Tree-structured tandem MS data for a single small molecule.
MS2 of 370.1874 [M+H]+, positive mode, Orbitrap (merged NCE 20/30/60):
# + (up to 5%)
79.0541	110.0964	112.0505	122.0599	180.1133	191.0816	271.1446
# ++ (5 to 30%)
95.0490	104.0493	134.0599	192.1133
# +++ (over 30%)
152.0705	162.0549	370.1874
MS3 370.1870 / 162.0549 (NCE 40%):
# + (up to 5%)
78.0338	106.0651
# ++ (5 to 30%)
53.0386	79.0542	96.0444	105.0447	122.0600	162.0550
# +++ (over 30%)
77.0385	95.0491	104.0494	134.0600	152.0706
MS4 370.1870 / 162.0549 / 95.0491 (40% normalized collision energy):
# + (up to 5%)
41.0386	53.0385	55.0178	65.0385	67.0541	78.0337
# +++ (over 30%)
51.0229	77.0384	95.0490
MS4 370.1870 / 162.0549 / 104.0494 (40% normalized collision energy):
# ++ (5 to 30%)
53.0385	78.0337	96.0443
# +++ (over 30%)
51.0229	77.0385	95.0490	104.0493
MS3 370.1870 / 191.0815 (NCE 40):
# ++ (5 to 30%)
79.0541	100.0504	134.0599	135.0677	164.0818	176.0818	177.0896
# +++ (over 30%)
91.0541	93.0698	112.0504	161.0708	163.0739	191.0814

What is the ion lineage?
C19H24N5O3+, minus C10H16N4O gives C9H8NO2+, minus C2H2O2 gives C7H6N+
C19H24N5O3+, minus C9H13N3O gives C10H11N2O2+
Molecular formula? C19H23N5O3
Best-matching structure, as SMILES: Cn1c(C2C(C3CC3)CCN2C(=O)c2cnc3c(c2)CCOC3)n[nH]c1=O
